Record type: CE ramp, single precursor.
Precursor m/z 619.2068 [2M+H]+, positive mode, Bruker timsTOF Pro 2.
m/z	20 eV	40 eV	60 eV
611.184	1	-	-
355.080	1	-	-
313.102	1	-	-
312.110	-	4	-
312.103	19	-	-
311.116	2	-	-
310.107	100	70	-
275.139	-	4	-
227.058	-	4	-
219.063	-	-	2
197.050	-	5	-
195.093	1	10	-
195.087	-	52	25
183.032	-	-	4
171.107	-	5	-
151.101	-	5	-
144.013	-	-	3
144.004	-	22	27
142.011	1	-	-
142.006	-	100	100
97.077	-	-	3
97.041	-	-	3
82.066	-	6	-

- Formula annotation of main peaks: 142.006 C6H5ClNO+
- Formula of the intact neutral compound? C13H16ClN5O2
- SMILES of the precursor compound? c1cn(CC2(O)CCN(C(=O)c3cc(Cl)cn3C)C2)nn1
- What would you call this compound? 1-(4-chloro-1-methyl-1H-pyrrole-2-carbonyl)-3-[(1H-1,2,3-triazol-1-yl)methyl]pyrrolidin-3-ol
